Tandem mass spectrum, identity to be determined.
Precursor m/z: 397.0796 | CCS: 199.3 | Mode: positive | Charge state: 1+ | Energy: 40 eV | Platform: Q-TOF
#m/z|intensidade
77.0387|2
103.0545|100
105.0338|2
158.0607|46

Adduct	[M+H]+
Formula	C19H16N4O2S2
Smiles	COc1ccccc1Nc1nnc(SCc2ncc(-c3ccccc3)o2)s1
